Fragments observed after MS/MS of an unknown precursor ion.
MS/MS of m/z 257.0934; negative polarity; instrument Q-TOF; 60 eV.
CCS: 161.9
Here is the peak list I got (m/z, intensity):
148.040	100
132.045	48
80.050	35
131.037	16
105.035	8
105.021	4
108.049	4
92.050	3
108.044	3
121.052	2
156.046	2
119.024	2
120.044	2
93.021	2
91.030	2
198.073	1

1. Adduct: [M-H]-
2. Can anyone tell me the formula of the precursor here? C14H13N2O3-
3. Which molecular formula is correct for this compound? C14H14N2O3
4. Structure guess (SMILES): Cc1ccc(O)c(NC(=O)c2ccn(C)c(=O)c2)c1
